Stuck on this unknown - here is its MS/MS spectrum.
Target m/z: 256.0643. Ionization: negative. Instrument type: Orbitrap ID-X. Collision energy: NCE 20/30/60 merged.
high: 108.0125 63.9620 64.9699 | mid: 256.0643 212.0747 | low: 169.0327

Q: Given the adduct [M-H]-, what is the neutral mass? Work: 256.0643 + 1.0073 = 257.0716 Da.
Candidates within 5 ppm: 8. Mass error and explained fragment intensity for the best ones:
C6H16ClN5O2S +1.0 ppm, 100%
C12H8FN5O +1.1 ppm, 47%
C11H15NO4S -2.3 ppm, 100%
C9H9F2N5O2 -3.3 ppm, 59%
Equal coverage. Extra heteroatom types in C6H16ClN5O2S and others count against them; C11H15NO4S stands (-2.3 ppm, RDBE 5).
Proposed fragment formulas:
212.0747 C10H14NO2S-, loss of carbon dioxide (CO2)
108.0125 C2H6NO2S-, loss of C9H8O2
64.9699 HO2S-, loss of C11H13NO2
63.9620 O2S-, loss of C11H14NO2
Cleavage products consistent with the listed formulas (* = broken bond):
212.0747 *c1cc(C)c(C)c(S(=O)(=O)N(C)C)c1
108.0125 *S(=O)(=O)N(C)C
Our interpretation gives 3-(dimethylsulfamoyl)-4,5-dimethylbenzoic acid (C11H15NO4S): c1(C)cc(C(=O)O)cc(S(=O)(=O)N(C)C)c1C
